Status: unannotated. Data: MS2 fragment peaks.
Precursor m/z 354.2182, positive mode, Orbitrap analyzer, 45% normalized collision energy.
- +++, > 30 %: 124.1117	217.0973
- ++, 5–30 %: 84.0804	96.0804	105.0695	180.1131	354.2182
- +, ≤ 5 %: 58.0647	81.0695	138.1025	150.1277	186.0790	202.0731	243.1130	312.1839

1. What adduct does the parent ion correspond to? [M+H]+
2. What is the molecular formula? C21H27N3O2
3. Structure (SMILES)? C1CCC2CN(C3CN(c4ccnc5cc(OC)c(OC)cc45)C3)CC12
4. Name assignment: 6,7-dimethoxy-4-(3-{octahydrocyclopenta[c]pyrrol-2-yl}azetidin-1-yl)quinoline
